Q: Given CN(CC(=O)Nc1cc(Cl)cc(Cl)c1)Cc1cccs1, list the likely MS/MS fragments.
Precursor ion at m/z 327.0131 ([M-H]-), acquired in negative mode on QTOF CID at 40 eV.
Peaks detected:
159.9722|100 <C6H4Cl2N->
164.9989|7
199.9663|6 <C8H4Cl2NO->
231.0080|6 <C9H9Cl2N2O->
125.0293|2 <C6H7NS->
Collision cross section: 177.4
